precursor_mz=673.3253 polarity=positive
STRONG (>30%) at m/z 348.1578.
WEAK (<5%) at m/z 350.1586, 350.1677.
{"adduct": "[2M+Na]+", "neutral_mass": "325.1678", "formula": "C20H23NO3", "instrument": "Bruker timsTOF Pro 2", "collision_energy": "stepped 20/40/60 eV", "ccs": "261.3"}
